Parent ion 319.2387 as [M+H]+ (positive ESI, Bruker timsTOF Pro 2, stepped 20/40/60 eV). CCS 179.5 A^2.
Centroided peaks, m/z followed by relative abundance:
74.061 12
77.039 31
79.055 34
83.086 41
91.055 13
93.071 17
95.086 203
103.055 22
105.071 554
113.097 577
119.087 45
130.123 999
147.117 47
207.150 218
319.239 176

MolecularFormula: C19H30N2O2. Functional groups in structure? urea, benzene ring. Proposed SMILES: CCC1CC(NC(=O)NCc2ccccc2CC(C)C)CCO1.
